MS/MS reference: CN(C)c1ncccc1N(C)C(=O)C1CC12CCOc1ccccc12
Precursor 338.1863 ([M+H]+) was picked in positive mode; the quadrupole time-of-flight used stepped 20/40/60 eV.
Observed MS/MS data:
152.1185:100[C8H14N3+] 187.0756:60[C12H11O2+] 338.1868:37[C20H24N3O2+] 159.0808:22[C11H11O+] 141.0704:22[C11H9+] 115.0546:20[C9H7+] 144.0574:19[C8H6N3+] 137.0952:14
Collision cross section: 178.3
